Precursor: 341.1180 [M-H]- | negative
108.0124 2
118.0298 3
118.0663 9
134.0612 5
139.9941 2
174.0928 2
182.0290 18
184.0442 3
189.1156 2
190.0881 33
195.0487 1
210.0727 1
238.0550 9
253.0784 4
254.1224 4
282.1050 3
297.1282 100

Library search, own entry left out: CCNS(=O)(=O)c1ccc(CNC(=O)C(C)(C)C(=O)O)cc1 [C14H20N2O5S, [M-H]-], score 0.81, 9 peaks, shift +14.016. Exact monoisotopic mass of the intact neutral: 342.1249. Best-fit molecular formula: C15H22N2O5S. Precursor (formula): C15H21N2O5S-. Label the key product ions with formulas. 297.1282 C14H21N2O3S-; 238.0550 C11H12NO3S-; 190.0881 C11H12NO2-; 182.0290 C8H8NO2S-; 118.0663 C8H8N-. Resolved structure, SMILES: CC(NC(=O)C(C)(C)C(=O)O)c1ccc(S(=O)(=O)N(C)C)cc1. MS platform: Bruker timsTOF Pro 2. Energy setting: stepped 20/40/60 eV. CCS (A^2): 181.5.
